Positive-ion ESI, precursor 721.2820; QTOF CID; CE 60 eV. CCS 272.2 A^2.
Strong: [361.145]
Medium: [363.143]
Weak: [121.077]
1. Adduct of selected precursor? [2M+H]+
2. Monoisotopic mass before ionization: 360.1368
3. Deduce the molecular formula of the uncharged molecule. C16H20N6O2S
4. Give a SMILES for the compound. Cc1nn(C)c2ncc(S(=O)(=O)NCC3CCn4ccnc4C3)cc12
